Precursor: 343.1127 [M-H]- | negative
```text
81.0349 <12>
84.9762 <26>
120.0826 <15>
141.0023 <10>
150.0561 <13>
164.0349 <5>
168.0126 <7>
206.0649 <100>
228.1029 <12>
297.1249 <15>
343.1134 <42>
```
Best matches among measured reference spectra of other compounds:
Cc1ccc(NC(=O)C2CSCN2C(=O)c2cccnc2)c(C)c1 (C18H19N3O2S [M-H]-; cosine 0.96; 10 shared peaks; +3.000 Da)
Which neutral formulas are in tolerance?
C18H20N2O3S (+1.5 ppm), C16H22FO5P (+3.2 ppm), C10H16F4N6O3 (-5.9 ppm), C13H18F2N6OS (-9.0 ppm); 82 CHNOPSFCl formulas within 10 ppm
Chemical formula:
C18H20N2O3S
What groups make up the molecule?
amide, thioether, benzene ring, furan
Candidate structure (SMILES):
Cc1ccc(NC(=O)C2CSCN2C(=O)c2ccc(C)o2)c(C)c1
Instrument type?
Bruker timsTOF Pro 2
Which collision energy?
stepped 20/40/60 eV
CCS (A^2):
184.8
